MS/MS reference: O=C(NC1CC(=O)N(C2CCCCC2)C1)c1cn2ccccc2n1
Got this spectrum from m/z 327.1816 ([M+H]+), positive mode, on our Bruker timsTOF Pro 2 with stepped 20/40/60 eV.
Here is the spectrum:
83.0862 3%
84.0449 45%
90.0345 7%
117.0456 19%
145.0406 100%
162.0671 76%
163.0628 10%
166.1236 97%
245.1043 15%
327.1818 88%
